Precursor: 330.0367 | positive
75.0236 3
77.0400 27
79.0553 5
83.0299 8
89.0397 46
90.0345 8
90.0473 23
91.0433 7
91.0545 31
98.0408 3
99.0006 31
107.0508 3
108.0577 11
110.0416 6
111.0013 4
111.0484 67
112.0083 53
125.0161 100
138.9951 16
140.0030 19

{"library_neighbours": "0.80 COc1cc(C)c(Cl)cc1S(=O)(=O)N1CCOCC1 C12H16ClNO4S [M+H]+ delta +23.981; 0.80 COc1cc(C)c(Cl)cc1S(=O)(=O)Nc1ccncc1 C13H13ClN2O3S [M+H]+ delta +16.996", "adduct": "[M+H]+", "neutral_mass": "329.0289", "formula": "C14H13ClFNO3S", "rdbe": "8", "smiles": "COc1cc(C)c(Cl)cc1S(=O)(=O)Nc1ccccc1F", "name": "5-chloro-N-(2-fluorophenyl)-2-methoxy-4-methylbenzene-1-sulfonamide", "instrument": "Bruker timsTOF Pro 2", "collision_energy": "60 eV", "ccs": "181.6"}
